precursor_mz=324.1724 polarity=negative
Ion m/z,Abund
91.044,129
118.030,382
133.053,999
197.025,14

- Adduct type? [M-H]-
- Exact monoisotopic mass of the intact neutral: 325.1790
- Possible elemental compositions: C14H26F3N3S (-0.9 ppm), C10H25FN7O2P (+1.7 ppm), C19H23N3O2 (+2.0 ppm), C9H21F2N9O2 (+3.2 ppm); 27 CHNOPSFCl formulas within 10 ppm
- Empirical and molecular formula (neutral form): C19H23N3O2
- Peak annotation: 133.053 C8H7NO-, 118.030 C7H4NO-, 91.044 C6H5N-
- Loss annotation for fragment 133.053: C11H15N2O
- Enter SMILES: CC(=O)Nc1ccc(C(=O)NC(c2ncccc2C)C(C)C)cc1
- Instrument: Bruker timsTOF Pro 2
- Collision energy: 60 eV
- Collision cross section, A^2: 192.1
